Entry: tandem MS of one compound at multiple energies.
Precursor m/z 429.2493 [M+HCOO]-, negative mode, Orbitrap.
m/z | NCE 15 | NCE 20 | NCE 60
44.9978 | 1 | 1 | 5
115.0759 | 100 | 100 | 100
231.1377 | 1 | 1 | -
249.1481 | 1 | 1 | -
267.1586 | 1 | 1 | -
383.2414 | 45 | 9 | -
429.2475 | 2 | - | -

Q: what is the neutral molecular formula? C21H36O6. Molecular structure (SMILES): CCCCCC(=O)OC1C=C(CO)C(O)(CO)C2(C)C(O)CCC(C)(C)C12. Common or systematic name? Nanangenine G.
